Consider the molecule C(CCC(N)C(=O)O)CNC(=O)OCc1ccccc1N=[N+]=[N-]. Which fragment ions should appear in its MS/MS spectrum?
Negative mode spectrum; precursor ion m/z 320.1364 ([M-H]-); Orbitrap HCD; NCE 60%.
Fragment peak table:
- > 30 %: 41.9981 [CNO-], 92.0502 [C6H6N-]
- 5–30 %: 120.0451 [C7H6NO-], 128.0713 [C6H10NO2-]
- ≤ 5 %: 94.0294 [C5H4NO-], 111.0447 [C6H7O2-]
